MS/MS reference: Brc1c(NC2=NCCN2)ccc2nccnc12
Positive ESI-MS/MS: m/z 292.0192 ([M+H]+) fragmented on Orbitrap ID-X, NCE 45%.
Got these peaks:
- dominant, > 30 %: 44.049 [C2H6N+] / 212.093 [C11H10N5+] / 292.020 [C11H11BrN5+]
- intermediate, 5–30 %: 70.040 [C2H4N3+]
